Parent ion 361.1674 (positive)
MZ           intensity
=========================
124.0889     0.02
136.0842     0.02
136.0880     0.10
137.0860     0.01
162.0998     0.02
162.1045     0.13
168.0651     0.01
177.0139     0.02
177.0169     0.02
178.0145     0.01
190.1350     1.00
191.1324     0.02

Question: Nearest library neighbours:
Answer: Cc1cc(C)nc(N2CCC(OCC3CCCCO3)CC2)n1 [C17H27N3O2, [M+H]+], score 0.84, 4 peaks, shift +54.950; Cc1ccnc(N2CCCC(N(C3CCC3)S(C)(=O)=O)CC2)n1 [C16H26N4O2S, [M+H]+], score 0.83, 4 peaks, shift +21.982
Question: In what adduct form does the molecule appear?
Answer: [M+Na]+
Question: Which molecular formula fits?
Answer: C16H26N4O2S
Question: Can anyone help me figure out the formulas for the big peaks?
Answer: 190.1350 C11H16N3+; 136.0880 C7H10N3+
Question: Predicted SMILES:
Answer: Cc1cnc(N2CCCC(S(=O)(=O)NC3CCCC3)C2)nc1C
Question: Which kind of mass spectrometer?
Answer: Bruker timsTOF Pro 2
Question: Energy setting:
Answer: 40 eV
Question: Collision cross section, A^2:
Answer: 188.1
